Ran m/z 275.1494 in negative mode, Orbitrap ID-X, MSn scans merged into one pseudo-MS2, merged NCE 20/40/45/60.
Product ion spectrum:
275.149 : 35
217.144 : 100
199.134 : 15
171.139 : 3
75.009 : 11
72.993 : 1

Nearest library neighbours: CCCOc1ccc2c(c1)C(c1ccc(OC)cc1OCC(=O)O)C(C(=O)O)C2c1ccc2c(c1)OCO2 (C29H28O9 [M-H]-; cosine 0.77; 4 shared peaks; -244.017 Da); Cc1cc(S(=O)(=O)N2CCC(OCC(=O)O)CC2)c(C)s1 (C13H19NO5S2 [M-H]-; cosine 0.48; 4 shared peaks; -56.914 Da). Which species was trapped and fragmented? [M-H]-. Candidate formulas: C12H19F3N4 (+1.8 ppm), C13H24O6 (-2.2 ppm), C9H20F4N4O (-2.3 ppm), C10H16N10 (+2.7 ppm), C9H21ClN8 (-4.0 ppm); 6 CHNOPSFCl formulas within 5 ppm. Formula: C13H24O6. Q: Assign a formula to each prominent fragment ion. 217.144 C11H21O4-, 199.134 C11H19O3-, 75.009 C2H3O3-. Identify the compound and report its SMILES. O=C(O)COCCCCCCCCCOCC(=O)O.
